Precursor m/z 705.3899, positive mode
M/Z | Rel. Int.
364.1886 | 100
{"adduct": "[2M+Na]+", "formula": "C21H27NO3", "fragments": "364.1886 C21H27NNaO3+", "instrument": "Bruker timsTOF Pro 2", "collision_energy": "40 eV", "ccs": "247.5"}
